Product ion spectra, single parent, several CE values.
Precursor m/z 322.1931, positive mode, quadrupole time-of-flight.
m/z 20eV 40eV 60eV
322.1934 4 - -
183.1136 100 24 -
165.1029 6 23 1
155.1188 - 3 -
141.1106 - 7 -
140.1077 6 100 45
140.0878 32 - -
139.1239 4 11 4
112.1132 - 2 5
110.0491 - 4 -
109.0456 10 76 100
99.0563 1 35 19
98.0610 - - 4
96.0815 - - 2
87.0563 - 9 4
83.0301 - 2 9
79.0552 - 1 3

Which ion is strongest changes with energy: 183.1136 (C9H15N2O2+) at the low end, 109.0456 (C7H6F+) at the high end.
State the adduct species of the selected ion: [M+H]+. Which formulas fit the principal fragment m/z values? 183.1136 C9H15N2O2+, 140.1077 C8H14NO+, 140.0878 C8H11FN+, 139.1239 C8H15N2+, 109.0456 C7H6F+, 99.0563 C4H7N2O+. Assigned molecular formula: C17H24FN3O2. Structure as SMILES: CN(Cc1ccc(F)cc1)C(=O)NCCN1CCCCCC1=O.
